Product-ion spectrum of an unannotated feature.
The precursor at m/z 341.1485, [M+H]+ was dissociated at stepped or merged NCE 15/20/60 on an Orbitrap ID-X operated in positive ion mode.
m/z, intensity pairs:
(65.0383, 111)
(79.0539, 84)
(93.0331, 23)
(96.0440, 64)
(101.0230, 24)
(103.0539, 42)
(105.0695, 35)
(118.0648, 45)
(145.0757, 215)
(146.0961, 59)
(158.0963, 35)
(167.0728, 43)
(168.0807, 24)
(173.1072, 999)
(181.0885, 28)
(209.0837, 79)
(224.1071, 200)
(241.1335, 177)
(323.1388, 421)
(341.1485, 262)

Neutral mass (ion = [M+H]+): 341.1485 - 1.0073 = 340.1412 Da.
Considering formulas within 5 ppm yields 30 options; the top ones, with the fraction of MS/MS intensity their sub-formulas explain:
C13H21N6O3P -0.2 ppm, 100%
C14H21ClN6O2 -0.7 ppm, 96%
C9H18F2N8O4 -2.0 ppm, 86%
C17H22F2N2OS -2.5 ppm, 90%
C19H20N2O4 -3.2 ppm, 100%
Tie-break: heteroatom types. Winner C19H20N2O4 (-3.2 ppm, RDBE 11); runner-up C13H21N6O3P needs more element kinds.
Top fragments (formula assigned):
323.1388 C19H19N2O3+, loss of water (H2O)
241.1335 C15H17N2O+, loss of C4H4O3
224.1071 C15H14NO+, loss of C4H7NO3
173.1072 C11H13N2+, loss of C8H8O4
145.0757 C9H9N2+, loss of C10H12O4
Fragment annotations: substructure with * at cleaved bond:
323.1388 *C(=O)CCC(=O)N1N=C(c2ccco2)CC1c1ccc(CC)cc1
241.1335 *N1N=C(c2ccco2)CC1c1ccc(CC)cc1
224.1071 *N=C(CC(*)c1ccc(CC)cc1)c1ccco1
173.1072 *C1=NN(*)C(c2ccc(CC)cc2)C1
Solution: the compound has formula C19H20N2O4 and SMILES CCc1ccc(C2CC(c3ccco3)=NN2C(=O)CCC(=O)O)cc1.
